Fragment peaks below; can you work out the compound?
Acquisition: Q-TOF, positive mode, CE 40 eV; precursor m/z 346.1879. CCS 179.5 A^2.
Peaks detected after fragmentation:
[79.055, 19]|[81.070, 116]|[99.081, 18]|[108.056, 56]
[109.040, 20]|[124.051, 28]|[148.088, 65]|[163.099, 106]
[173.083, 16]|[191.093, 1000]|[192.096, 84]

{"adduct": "[M+H]+", "formula": "C17H23N5O3", "smiles": "CCC1CCC(C(=O)N2CC(C)(c3nnc(-c4cn(C)cn4)o3)C2)O1"}
